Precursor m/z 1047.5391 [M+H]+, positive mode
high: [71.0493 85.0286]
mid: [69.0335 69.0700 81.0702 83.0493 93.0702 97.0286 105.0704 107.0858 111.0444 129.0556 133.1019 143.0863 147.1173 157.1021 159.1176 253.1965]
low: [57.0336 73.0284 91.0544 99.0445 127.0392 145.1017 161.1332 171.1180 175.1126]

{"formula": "C51H82O22", "precursor_ion": "C51H83O22+", "fragments": "253.1965 C19H25+; 85.0286 C4H5O2+; 83.0493 C5H7O+; 71.0493 C4H7O+; 69.0335 C4H5O+", "class": "Lipids and lipid-like molecules / Steroids and steroid derivatives", "np_class": "Terpenoids; Steroids; Spirostane steroids", "smiles": "CC1CCC2(OC1)OC1CC3C4CC=C5CC(OC6OC(CO)C(OC7OC(CO)C(O)C(OC8OC(CO)C(O)C(O)C8O)C7O)C(O)C6OC6OC(C)C(O)C(O)C6O)CCC5(C)C4CCC3(C)C1C2C", "name": "Zingiberen newsaponin", "reported_from": "Balanites aegyptiaca, Dioscorea zingiberensis and 2 more", "instrument": "Orbitrap ID-X", "collision_energy": "NCE 60%"}
